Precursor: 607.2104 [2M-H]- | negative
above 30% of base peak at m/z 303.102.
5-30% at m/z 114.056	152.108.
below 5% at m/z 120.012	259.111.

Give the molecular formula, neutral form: C12H20N2O5S. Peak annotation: 303.102 C12H19N2O5S-, 152.108 C9H14NO-, 114.056 C5H8NO2-. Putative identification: (2R)-1-(1-methanesulfonylpiperidine-3-carbonyl)pyrrolidine-2-carboxylic acid. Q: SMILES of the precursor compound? CS(=O)(=O)N1CCCC(C(=O)N2CCCC2C(=O)O)C1. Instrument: Bruker timsTOF Pro 2. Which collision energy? stepped 20/40/60 eV. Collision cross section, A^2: 228.5.
